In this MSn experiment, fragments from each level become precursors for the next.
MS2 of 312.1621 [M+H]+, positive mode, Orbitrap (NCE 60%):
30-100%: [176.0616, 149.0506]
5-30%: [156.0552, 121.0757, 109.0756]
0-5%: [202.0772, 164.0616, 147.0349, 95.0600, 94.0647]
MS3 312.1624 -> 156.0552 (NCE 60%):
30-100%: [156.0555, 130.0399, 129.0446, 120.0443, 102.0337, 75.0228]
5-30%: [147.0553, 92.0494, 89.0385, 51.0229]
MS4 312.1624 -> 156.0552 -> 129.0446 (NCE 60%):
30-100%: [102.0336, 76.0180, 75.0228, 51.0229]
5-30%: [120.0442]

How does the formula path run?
C17H19FN5+ -(C8H13FN2)-> C9H6N3+ -(CHN)-> C8H5N2+
Question: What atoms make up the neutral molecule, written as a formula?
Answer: C17H18FN5
Question: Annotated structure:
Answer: Cc1[nH]ncc1C1CCN(c2ncnc3c(F)cccc23)CC1
